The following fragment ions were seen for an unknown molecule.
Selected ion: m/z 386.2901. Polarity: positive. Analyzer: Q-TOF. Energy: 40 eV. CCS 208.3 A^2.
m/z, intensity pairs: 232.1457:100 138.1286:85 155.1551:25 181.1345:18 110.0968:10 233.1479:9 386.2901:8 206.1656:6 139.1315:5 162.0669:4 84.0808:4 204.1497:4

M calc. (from [M+H]+): 386.2901 - 1.0073 = 385.2828 Da
My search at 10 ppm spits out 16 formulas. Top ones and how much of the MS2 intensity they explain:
C22H35N5O -3.5 ppm, 95%
C19H36FN5O2 -6.4 ppm, 55%
C17H35N7O3 +7.0 ppm, 58%
Fragment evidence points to C22H35N5O; deviation -3.5 ppm, 8 rings plus double bonds.
Major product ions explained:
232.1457 C13H18N3O+, loss of C9H18N2
181.1345 C10H17N2O+, loss of C12H19N3
155.1551 C9H19N2+, loss of C13H17N3O
138.1286 C9H16N+, loss of C13H20N4O
110.0968 C7H12N+, loss of C15H24N4O
Structural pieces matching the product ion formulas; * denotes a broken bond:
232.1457 *C(=O)Nc1cnc(N2CCCCC2C)c(C)c1
181.1345 *C(=O)NC1CCN(C2CCC2)CC1
155.1551 *NC1CCN(C2CCC2)CC1
138.1286 *C1CCN(C2CCC2)CC1
It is 1-(1-cyclobutylpiperidin-4-yl)-3-[5-methyl-6-(2-methylpiperidin-1-yl)pyridin-3-yl]urea, C22H35N5O; SMILES string Cc1cc(NC(=O)NC2CCN(C3CCC3)CC2)cnc1N1CCCCC1C.
Stereo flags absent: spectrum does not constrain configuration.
